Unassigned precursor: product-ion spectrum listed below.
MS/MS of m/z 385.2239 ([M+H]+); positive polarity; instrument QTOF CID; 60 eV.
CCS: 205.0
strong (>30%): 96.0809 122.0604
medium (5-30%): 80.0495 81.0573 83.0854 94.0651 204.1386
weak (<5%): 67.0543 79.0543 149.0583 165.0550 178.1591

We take [M+H]+, so the intact neutral weighs 385.2239 - 1.0073 = 384.2166 Da.
Of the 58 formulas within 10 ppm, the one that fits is C21H28N4O3 (+1.3 ppm, RDBE 10).
Assign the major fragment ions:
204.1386 C13H18NO+, loss of C8H11N3O2
122.0604 C7H8NO+, loss of C14H21N3O2
96.0809 C6H10N+, loss of C15H19N3O3
94.0651 C6H8N+, loss of C15H21N3O3
83.0854 C6H11+, loss of C15H18N4O3
Proposed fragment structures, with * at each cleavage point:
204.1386 *C(=O)c1cc(C)n(C2CCCCC2)c1C
96.0809 *c1cc(C)n(*)c1C
94.0651 *c1cc(C)n(*)c1C
83.0854 *C1CCCCC1
Solution: N-[3-(carbamoylamino)-4-methoxyphenyl]-1-cyclohexyl-2,5-dimethyl-1H-pyrrole-3-carboxamide (C21H28N4O3), SMILES COc1ccc(NC(=O)c2cc(C)n(C3CCCCC3)c2C)cc1NC(N)=O.
